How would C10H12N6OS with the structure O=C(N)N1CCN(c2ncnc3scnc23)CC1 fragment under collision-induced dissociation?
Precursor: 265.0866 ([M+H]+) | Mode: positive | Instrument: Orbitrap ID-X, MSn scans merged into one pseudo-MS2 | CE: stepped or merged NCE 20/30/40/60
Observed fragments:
135.996;167(C5H2N3S+) 152.028;187 179.039;1000(C7H7N4S+) 205.054;235(C9H9N4S+) 206.050;689(C8H8N5S+) 222.081;388(C9H12N5S+) 248.060;473(C10H10N5OS+) 265.086;209(C10H13N6OS+)
